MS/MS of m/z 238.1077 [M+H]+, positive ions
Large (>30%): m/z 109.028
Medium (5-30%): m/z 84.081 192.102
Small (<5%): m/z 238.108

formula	C12H15NO4
precursor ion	C12H16NO4+
fragments	192.102 C11H14NO2+, 109.028 C6H5O2+, 84.081 C5H10N+
smiles	Cc1ccc(C(=O)N2CCC(C)(C(=O)O)C2)o1
instrument	Orbitrap ID-X
collision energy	NCE 30
